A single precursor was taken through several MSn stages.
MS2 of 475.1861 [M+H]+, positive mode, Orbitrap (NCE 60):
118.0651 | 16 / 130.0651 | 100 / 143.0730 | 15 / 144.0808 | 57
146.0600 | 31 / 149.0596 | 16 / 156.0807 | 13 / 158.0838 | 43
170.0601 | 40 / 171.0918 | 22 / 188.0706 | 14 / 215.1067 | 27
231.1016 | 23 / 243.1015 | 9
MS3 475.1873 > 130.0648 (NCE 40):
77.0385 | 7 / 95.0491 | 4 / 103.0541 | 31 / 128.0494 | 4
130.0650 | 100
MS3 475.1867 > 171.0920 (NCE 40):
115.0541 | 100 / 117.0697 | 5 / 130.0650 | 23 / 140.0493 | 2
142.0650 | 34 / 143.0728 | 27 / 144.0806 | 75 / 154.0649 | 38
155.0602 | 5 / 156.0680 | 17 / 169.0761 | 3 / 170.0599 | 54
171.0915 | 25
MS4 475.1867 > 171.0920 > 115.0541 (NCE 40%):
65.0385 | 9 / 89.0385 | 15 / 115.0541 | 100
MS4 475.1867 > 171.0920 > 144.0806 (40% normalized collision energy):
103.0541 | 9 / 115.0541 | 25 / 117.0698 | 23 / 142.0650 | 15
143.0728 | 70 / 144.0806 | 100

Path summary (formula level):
C27H27N2O6+ -(C18H19NO6)-> C9H8N+
C27H27N2O6+ -(C16H16O6)-> C11H11N2+ -(C2H4N2)-> C9H7+
C27H27N2O6+ -(C16H16O6)-> C11H11N2+ -(CHN)-> C10H10N+
{"formula": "C27H26N2O6", "smiles": "Cc1c(OCC(=O)NC(Cc2c[nH]c3ccccc23)C(=O)O)ccc2c3c(c(=O)oc12)CCCC3", "name": "EiM07-17243"}
